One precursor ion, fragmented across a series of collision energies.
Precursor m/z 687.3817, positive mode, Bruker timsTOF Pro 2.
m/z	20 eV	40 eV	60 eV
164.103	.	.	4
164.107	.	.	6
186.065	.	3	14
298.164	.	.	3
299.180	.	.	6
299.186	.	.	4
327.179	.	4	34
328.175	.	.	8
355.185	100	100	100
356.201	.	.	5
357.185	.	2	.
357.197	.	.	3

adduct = [2M+Na]+
formula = C16H24N6O2
smiles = Cc1c(C(=O)N2CCCC2(C)CCCO)nnn1-c1ccn(C)n1
